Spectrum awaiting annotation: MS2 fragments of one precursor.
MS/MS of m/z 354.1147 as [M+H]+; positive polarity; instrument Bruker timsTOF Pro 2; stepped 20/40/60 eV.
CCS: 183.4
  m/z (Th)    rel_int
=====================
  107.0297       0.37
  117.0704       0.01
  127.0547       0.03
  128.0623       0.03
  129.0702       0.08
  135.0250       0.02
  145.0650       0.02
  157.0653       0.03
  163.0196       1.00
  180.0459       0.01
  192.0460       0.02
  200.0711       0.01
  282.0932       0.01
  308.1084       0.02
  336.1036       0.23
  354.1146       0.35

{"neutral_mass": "353.1063", "precursor_ion": "C20H17FNO4+", "fragments": "336.1036 C20H15FNO3+, 163.0196 C9H4FO2+, 107.0297 C7H4F+", "formula": "C20H16FNO4", "rdbe": "13", "groups": "carboxylic acid; amide; benzene ring; pyrrolidine; furan; aryl fluoride", "smiles": "O=C(O)C1CN(C(=O)c2cc3cccc(F)c3o2)CC1c1ccccc1", "name": "(3S,4R)-1-(7-fluoro-1-benzofuran-2-carbonyl)-4-phenylpyrrolidine-3-carboxylic acid"}
